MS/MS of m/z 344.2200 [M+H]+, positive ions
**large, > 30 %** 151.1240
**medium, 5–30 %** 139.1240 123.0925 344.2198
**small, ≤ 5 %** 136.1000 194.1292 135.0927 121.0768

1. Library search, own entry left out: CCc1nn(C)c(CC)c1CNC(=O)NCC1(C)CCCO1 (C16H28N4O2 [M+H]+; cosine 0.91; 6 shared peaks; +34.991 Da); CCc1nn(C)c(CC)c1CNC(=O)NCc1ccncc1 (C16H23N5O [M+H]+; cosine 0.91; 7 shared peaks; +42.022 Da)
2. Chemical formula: C17H25N7O
3. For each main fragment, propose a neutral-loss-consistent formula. 194.1292 C10H16N3O+, 151.1240 C9H15N2+, 139.1240 C8H15N2+, 136.1000 C8H12N2+, 123.0925 C7H11N2+
4. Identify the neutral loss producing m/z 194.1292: C7H10N4
5. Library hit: 1-[4-cyano-1-(propan-2-yl)-1H-pyrazol-3-yl]-3-[(3,5-diethyl-1-methyl-1H-pyrazol-4-yl)methyl]urea
6. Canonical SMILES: n1c(CC)c(CNC(=O)Nc2nn(C(C)C)cc2C#N)c(CC)n1C
7. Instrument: Bruker timsTOF Pro 2
8. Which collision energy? stepped 20/40/60 eV
9. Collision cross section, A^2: 185.3
